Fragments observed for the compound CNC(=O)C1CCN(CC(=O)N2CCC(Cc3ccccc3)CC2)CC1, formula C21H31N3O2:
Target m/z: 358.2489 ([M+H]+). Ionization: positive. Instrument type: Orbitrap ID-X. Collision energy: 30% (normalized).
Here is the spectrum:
155.118[100]
327.207[10]
358.249[13]
